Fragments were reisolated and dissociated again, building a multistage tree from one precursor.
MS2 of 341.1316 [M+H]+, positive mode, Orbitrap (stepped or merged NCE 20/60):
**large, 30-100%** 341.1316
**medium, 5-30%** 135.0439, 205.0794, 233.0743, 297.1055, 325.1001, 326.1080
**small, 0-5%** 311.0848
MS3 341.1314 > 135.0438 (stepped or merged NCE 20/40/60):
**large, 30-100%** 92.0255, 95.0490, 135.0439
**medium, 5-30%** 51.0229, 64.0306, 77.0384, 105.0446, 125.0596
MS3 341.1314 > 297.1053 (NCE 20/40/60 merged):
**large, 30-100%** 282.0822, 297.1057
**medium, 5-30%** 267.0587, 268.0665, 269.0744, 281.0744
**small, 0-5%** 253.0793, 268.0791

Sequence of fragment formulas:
C19H21N2O2S+ -(C11H14N2S)-> C8H7O2+
C19H21N2O2S+ -(C2H4O)-> C17H17N2OS+
Elemental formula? C19H20N2O2S
What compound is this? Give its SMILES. CCc1c(C)nc2sc(C(=O)c3ccc(OC)cc3)c(N)c2c1C
